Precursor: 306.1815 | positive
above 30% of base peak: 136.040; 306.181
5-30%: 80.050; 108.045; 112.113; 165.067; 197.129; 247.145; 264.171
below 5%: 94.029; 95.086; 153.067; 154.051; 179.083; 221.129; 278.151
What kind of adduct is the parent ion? [M+H]+. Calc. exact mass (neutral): 305.1739. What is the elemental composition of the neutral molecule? C16H23N3O3. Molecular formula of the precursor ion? C16H24N3O3+. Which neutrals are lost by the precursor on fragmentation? C2H2O (ketene) to 264.171. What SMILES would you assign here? CC(=O)NC(C)C1CCN(C(=O)c2ncoc2C2CC2)CC1. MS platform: Bruker timsTOF Pro 2. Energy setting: stepped 20/40/60 eV. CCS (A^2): 170.1.
